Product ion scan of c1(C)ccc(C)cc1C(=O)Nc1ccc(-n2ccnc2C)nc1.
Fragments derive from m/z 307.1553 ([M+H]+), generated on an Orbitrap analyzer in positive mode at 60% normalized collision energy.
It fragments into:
105.0698:68 107.0603:13 123.0804:24 133.0648:100 135.0553:30 146.0714:14 147.0791:40 160.0507:20 174.0902:45 175.0981:11 176.0821:14 201.0773:15
